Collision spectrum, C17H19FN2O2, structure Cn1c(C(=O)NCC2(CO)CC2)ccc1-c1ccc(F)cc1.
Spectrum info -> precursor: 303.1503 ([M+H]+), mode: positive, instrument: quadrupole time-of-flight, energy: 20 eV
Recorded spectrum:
84.0810,4(C5H10N+) 202.0672,100(C12H9FNO+) 285.1406,22(C17H18FN2O+) 303.1493,4(C17H20FN2O2+)
